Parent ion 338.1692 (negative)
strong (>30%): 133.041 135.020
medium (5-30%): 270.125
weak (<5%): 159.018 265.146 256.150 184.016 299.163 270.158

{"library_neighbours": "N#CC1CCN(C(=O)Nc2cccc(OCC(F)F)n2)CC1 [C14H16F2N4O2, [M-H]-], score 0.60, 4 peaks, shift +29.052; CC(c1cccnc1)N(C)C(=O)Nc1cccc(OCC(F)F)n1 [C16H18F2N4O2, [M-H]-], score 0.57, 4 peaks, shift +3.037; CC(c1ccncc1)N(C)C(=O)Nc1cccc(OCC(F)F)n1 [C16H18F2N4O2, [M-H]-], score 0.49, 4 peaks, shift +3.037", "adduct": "[M-H]-", "formula": "C17H23F2N3O2", "smiles": "n1c(NC(=O)N2CCC(C)C3(CCC3)C2)cccc1OCC(F)F", "instrument": "Bruker timsTOF Pro 2", "collision_energy": "40 eV", "ccs": "182.5"}
